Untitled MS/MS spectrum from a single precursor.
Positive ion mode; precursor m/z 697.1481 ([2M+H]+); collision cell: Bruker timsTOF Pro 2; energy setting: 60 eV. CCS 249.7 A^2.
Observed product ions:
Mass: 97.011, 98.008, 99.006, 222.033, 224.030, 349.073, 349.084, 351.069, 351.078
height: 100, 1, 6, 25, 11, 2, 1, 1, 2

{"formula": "C17H17ClN2O2S", "smiles": "CN(Cc1ccsc1)C(=O)c1ccc(Cl)c(N2CCCC2=O)c1"}
